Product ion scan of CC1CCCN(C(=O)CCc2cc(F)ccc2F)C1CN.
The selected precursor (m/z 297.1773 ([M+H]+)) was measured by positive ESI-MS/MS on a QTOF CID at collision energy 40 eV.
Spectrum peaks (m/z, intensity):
peak_mz & Abundance \\
83.086 & 0.049 \\
84.082 & 0.066 \\
93.071 & 0.050 \\
95.086 & 0.388 \\
96.082 & 0.036 \\
97.089 & 0.021 \\
101.039 & 0.062 \\
111.105 & 0.024 \\
112.113 & 0.915 \\
121.045 & 0.158 \\
127.036 & 0.096 \\
141.052 & 0.706 \\
153.115 & 0.020 \\
186.073 & 0.025 \\
280.152 & 1.000 \\
Ion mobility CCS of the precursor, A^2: 163.1
